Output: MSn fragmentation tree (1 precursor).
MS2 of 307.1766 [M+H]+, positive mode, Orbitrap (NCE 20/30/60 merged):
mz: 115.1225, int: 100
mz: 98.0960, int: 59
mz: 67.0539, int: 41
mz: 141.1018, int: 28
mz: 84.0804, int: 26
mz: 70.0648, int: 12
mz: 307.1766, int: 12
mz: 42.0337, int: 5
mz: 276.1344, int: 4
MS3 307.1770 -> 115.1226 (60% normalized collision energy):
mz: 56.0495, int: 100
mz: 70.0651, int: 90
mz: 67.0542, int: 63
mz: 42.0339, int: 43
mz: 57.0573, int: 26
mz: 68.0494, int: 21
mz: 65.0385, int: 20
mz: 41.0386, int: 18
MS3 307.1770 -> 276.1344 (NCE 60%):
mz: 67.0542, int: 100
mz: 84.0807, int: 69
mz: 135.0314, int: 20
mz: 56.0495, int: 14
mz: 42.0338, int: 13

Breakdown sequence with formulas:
C15H23N4O3+ -(C9H8N2O3)-> C6H15N2+
C15H23N4O3+ -(CH5N)-> C14H18N3O3+
FORMULA	C15H22N4O3
SMILES	N(C(=O)NCC1(NC)CCC1)c1cccc(NC(=O)OC)c1
